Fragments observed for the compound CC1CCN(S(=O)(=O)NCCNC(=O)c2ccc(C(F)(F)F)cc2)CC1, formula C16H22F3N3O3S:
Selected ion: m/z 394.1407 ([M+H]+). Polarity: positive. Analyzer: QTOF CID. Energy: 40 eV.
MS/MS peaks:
- 98.097/6
- 100.112/48
- 145.027/8
- 173.021/100
- 215.079/33
- 216.064/90
Collision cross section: 186.3
